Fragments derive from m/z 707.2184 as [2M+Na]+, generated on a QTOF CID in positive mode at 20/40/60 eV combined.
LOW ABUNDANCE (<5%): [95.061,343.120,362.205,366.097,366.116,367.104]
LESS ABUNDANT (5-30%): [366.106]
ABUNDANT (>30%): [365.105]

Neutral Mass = 342.1150
Formula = C17H18N4O2S
Fragments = 95.061 C5H7N2+
Name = 2-(4-methoxyphenyl)-N-methyl-N-[(1-methyl-1H-imidazol-2-yl)methyl]-1,3-thiazole-5-carboxamide
Smiles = COc1ccc(-c2ncc(C(=O)N(C)Cc3nccn3C)s2)cc1
